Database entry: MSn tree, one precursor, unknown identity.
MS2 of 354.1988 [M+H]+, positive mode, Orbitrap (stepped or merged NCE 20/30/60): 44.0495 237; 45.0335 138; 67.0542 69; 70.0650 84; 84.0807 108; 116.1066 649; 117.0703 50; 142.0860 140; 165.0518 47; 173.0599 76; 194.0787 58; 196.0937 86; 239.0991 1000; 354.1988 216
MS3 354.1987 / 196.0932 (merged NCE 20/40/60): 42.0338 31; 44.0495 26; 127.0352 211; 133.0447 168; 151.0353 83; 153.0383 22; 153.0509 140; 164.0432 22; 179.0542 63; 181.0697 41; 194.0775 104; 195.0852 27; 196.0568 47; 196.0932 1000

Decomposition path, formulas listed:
C18H26F2N3O2+, minus C7H14N2O2 gives C11H12F2N+
formula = C18H25F2N3O2
smiles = COCC1CCN(C(=O)NC2CCN(C)C2c2ccc(F)c(F)c2)C1
name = N-[2-(3,4-difluorophenyl)-1-methylpyrrolidin-3-yl]-3-(methoxymethyl)pyrrolidine-1-carboxamide
